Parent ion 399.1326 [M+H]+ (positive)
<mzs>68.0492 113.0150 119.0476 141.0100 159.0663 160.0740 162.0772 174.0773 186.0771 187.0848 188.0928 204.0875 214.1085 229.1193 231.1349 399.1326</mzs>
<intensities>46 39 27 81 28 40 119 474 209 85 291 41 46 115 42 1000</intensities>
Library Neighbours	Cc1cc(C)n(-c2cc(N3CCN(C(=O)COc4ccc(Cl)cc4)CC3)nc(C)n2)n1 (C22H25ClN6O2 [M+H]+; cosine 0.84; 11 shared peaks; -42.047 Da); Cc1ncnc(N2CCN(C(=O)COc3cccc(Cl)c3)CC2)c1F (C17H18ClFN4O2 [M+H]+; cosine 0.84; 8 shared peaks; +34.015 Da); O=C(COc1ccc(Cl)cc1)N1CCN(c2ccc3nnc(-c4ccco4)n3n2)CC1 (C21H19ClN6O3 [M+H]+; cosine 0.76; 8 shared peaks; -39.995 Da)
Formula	C19H19ClN6O2
Fragments	229.1193 C11H13N6+, 188.0928 C9H10N5+, 186.0771 C9H8N5+, 174.0773 C8H8N5+, 162.0772 C7H8N5+
Smiles	O=C(COc1ccc(Cl)cc1)N1CCN(c2cc(-n3cccn3)ncn2)CC1
Instrument	Orbitrap ID-X
Collision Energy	merged NCE 20/45/60
